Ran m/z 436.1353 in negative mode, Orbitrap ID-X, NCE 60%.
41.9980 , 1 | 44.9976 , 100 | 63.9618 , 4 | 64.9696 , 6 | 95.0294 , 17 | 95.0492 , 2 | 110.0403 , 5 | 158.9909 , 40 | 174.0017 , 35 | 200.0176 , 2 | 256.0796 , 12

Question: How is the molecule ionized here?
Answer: [M+HCOO]-
Question: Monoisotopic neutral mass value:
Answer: 391.1366
Question: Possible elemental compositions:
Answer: C19H22FN3O3S (+1.3 ppm), C14H29Cl2FN3O2P (+3.2 ppm), C14H23ClFN7OS (+3.5 ppm), C13H25Cl2F2N5O2 (+4.5 ppm), C14H22F5N3O2S (+4.6 ppm); 60 CHNOPSFCl formulas within 5 ppm
Question: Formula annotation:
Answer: C19H22FN3O3S
Question: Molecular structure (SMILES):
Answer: O=C(CC1CCCCN1S(=O)(=O)c1ccc(F)cc1)NCc1cccnc1
